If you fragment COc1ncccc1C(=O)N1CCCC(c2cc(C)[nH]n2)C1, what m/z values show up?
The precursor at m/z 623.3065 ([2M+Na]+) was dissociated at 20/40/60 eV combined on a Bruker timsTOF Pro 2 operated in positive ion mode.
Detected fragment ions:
m/z=146.0357; y=4 / m/z=158.0619; y=10 / m/z=189.0746; y=14 / m/z=323.1485; y=100 / m/z=623.3025; y=3
CCS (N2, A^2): 234.4
